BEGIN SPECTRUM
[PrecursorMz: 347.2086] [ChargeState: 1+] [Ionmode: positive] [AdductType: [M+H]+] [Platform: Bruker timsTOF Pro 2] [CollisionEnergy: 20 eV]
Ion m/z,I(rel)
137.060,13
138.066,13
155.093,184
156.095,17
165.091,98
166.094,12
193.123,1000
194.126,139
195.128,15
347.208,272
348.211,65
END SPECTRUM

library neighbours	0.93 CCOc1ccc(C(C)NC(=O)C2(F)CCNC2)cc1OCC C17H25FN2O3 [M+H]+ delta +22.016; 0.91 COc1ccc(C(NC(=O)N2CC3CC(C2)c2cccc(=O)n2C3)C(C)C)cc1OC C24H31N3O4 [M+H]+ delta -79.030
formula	C18H26N4O3
smiles	CCOc1ccc(C(C)NC(=O)c2c(C)nn(C)c2N)cc1OCC
